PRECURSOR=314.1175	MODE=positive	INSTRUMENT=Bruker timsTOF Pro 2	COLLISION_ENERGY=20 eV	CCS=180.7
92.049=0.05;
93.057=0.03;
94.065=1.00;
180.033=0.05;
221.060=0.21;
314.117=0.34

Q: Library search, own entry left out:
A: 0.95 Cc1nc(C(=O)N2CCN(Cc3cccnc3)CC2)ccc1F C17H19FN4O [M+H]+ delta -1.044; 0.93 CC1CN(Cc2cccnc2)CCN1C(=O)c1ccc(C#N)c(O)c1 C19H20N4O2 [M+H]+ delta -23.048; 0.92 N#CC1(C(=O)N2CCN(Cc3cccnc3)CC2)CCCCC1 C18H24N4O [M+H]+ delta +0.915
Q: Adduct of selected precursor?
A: [M+H]+
Q: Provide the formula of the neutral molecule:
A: C16H16ClN5
Q: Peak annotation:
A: 221.060 C10H10ClN4+; 180.033 C8H7ClN3+; 94.065 C6H8N+; 92.049 C6H6N+
Q: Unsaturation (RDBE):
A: 11
Q: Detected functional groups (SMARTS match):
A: tertiary amine; nitrile; pyridine; piperazine; aryl chloride
Q: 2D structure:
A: N#Cc1cnc(N2CCN(Cc3cccnc3)CC2)c(Cl)c1
